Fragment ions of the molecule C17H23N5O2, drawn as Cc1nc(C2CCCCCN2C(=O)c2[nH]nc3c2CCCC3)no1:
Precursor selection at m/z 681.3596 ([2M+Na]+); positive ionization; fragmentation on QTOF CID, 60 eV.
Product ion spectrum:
98.097:232[C6H12N+] 149.072:376[C8H9N2O+] 171.054:55[C8H8N2NaO+] 246.160:327[C14H20N3O+] 352.175:999[C17H23N5NaO2+]
